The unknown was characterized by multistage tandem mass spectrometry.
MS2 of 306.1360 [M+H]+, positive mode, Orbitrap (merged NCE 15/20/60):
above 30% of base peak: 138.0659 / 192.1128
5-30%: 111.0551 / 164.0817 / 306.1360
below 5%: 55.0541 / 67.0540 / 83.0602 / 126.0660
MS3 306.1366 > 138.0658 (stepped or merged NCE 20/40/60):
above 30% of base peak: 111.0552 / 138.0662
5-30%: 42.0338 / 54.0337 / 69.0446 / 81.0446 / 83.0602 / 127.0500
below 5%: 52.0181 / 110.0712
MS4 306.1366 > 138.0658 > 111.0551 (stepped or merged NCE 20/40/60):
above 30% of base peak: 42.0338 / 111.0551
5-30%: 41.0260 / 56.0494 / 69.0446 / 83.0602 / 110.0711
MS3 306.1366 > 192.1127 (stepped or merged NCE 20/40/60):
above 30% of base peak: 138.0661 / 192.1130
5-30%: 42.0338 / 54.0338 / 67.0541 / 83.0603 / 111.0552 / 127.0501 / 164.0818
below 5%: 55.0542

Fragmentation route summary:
C14H17FN5O2+ -(C8H9FN2O)-> C6H8N3O+ -(CHN)-> C5H7N2O+
C14H17FN5O2+ -(C4H3FN2O)-> C10H14N3O+
FORMULA	C14H16FN5O2
SMILES	Cn1ccnc(N2CCC(Oc3ncc(F)cn3)CC2)c1=O
